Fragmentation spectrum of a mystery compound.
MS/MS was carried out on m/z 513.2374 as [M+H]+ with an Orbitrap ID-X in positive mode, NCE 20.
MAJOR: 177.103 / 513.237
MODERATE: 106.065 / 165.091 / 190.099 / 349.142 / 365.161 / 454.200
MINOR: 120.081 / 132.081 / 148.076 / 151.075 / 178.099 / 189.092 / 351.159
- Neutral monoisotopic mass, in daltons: 512.2287
- What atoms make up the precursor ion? C29H32F3N2O3+
- What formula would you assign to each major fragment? 365.161 C20H22F3NO2+; 349.142 C20H20F3O2+; 190.099 C12H14O2+; 177.103 C10H13N2O+; 165.091 C10H13O2+
- Ion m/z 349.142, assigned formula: C20H20F3O2+
- Anyone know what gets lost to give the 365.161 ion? C9H10NO
- Proposed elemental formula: C29H31F3N2O3
- Unsaturation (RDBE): 14
- List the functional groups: amide, methoxy, tertiary amine, benzene ring, trifluoromethyl
- Canonical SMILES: c1cc(C(F)(F)F)ccc1CCC1c2cc(OC)c(OC)cc2CCN1C(C(=O)NC)c1ccccc1
- Which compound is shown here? Almorexant
